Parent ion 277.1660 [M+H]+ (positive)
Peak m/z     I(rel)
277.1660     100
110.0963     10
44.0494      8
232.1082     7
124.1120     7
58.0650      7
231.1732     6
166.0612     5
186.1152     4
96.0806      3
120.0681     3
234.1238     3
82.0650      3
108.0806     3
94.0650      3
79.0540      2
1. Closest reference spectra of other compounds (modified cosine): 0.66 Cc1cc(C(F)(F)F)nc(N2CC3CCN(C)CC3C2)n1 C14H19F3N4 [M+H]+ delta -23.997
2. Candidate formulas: C14H20N4O2 (+0.4 ppm), C14H28OS2 (+2.0 ppm), C9H21ClN8 (+3.5 ppm), C11H21FN4O3 (-3.8 ppm)
3. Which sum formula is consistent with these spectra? C14H20N4O2
4. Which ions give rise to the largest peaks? 232.1082 C12H14N3O2+; 110.0963 C7H12N+; 44.0494 C2H6N+
5. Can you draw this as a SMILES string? Cc1nc(N2CC3CCN(C)CC3C2)ccc1[N+](=O)[O-]
6. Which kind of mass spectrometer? Orbitrap ID-X, MSn scans merged into one pseudo-MS2
7. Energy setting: stepped or merged NCE 20/40/45/60
